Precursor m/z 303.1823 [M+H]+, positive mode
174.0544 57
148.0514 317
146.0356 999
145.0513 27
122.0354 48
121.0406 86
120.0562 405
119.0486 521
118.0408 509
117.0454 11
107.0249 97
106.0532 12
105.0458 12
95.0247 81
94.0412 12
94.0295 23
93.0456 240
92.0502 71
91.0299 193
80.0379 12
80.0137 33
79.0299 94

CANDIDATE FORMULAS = C11H25F3N4S (-0.6 ppm), C16H22N4O2 (+2.5 ppm), C14H27N2O3P (-3.0 ppm), C16H30OS2 (+4.0 ppm); 16 CHNOPSFCl formulas within 10 ppm
FORMULA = C16H22N4O2
SMILES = c12cnccn1ncc2C(=O)N(CCOC)C1CCC(C)C1
INSTRUMENT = Bruker timsTOF Pro 2
COLLISION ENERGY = 60 eV
CCS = 175.4
